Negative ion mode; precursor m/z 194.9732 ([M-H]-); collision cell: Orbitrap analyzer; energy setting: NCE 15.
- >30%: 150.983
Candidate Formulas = C4H6ClN2O3P (+0.1 ppm), C6H3F3O2S (-0.6 ppm), C5H6Cl2N2O2 (-0.8 ppm)
Formula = C6H3F3O2S
Class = Thiophenes / Thiophene carboxylic acids and derivatives
Groups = carboxylic acid; thiophene; trifluoromethyl
Smiles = O=C(O)c1ccc(C(F)(F)F)s1
